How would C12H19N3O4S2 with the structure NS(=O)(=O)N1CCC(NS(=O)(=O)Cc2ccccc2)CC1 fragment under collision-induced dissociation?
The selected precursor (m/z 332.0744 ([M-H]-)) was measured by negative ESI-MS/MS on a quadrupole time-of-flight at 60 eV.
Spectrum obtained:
tall: [77.9658]
medium: [63.9624 78.9732 90.9859 161.0401 162.0480]
short: [144.0363]
Collision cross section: 170.2
